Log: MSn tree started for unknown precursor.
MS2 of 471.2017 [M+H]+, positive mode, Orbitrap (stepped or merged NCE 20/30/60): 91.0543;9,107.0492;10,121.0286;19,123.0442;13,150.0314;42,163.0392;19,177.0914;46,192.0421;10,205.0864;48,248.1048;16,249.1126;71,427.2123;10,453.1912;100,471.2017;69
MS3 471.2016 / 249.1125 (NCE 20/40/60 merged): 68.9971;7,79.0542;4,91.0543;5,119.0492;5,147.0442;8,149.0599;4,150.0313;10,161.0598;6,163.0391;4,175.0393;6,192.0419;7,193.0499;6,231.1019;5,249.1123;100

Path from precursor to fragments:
C26H31O8+, minus C12H14O4 gives C14H17O4+
Formula	C26H30O8
Class	Phenylpropanoids and polyketides / Isocoumarins and derivatives
Smiles	c1(C(=O)O)c(O)cc(O)c(Oc2cc(O)cc3cc(CCCCC)oc(=O)c23)c1CCCCC
